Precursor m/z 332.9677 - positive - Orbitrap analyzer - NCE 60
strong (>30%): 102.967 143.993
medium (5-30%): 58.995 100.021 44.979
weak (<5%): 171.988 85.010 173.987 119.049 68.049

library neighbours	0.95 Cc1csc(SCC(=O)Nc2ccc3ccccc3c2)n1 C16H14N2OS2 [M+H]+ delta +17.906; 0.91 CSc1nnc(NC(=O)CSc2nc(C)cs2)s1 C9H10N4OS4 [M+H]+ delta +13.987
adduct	[M+H]+
candidate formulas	C6H11ClF2O7S2 (+0.4 ppm), C12H3F3O6S (+0.5 ppm), C12H10Cl2N2OS2 (-2.2 ppm), C8H10FO7PS2 (+4.4 ppm), C13H4F4O2S2 (+4.6 ppm); 44 CHNOPSFCl formulas within 5 ppm
formula	C12H10Cl2N2OS2
smiles	Cc1csc(SCC(=O)Nc2c(Cl)cccc2Cl)n1
